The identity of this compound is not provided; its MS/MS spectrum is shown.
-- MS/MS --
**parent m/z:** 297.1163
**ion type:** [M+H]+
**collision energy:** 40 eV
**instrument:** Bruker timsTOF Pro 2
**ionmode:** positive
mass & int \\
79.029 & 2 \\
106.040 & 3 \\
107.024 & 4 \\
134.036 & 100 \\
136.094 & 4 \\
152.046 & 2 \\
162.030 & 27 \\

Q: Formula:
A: C13H14F2N4O2
Q: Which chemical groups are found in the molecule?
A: amide, pyridine, piperidine, imidazole
Q: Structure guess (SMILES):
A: O=C(c1ccc2[nH]c(=O)[nH]c2n1)N1CCC(C(F)F)CC1
